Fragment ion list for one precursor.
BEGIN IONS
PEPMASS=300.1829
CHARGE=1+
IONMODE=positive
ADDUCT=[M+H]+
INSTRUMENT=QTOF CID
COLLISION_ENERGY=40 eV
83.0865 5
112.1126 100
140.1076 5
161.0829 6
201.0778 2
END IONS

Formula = C16H21N5O
Smiles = c1(-c2ccccn2)n[nH]cc1NC(=O)CN1C(C)CCC1C
